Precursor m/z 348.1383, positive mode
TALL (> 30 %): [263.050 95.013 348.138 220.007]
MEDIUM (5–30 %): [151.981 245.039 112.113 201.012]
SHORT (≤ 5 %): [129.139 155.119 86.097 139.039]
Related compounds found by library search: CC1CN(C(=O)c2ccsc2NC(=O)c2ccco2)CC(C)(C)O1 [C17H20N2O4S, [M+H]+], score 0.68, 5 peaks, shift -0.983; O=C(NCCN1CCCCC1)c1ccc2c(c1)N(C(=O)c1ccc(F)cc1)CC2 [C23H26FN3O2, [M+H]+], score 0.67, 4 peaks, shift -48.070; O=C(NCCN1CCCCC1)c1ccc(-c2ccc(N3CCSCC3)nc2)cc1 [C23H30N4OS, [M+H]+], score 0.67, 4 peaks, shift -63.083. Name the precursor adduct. [M+H]+. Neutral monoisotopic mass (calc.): 347.1304. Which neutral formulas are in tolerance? C17H18F5NO (+0.5 ppm), C17H21N3O3S (+1.9 ppm), C14H19F2N3O5 (+5.0 ppm), C16H24Cl2FN3 (-6.1 ppm); 71 CHNOPSFCl formulas within 10 ppm. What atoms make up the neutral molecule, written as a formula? C17H21N3O3S. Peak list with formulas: 263.050 C12H11N2O3S+; 245.039 C12H9N2O2S+; 220.007 C10H6NO3S+; 201.012 C10H5N2OS+; 151.981 C6H2NO2S+; 129.139 C7H17N2+; 112.113 C7H14N+; 95.013 C5H3O2+. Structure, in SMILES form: c1occc1C(=O)Nc1ccsc1C(=O)NCCN(CC)C1CC1. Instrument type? Bruker timsTOF Pro 2. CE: 20/40/60 eV combined. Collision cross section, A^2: 180.0.
